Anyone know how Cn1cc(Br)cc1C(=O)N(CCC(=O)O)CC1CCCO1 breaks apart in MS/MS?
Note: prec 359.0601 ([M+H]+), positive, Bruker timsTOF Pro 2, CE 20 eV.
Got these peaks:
strong (>30%): 185.955 [C6H5BrNO+] 359.060 [C14H20BrN2O4+] 114.092 [C6H12NO+] 200.092 [C9H14NO4+]
medium (5-30%): 182.081 [C9H12NO3+] 156.103 [C8H14NO2+] 299.040 [C12H16BrN2O2+]
weak (<5%): 341.051 [C14H18BrN2O3+] 171.976 172.097 [C8H14NO3+]
